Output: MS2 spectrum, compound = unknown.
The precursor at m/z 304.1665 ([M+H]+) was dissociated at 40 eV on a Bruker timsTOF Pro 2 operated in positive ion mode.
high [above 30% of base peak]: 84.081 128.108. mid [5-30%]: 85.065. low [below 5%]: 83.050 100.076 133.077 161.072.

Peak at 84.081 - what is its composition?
C5H10N+
Q: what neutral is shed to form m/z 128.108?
C9H8N2O2
Deduce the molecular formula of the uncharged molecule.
C16H21N3O3
Rings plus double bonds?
8
Structural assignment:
C1(=O)CN(C(=O)CN(C)CC2CCCO2)c2ccccc2N1
What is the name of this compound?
4-{2-[methyl({[(2S)-oxolan-2-yl]methyl})amino]acetyl}-1,2,3,4-tetrahydroquinoxalin-2-one
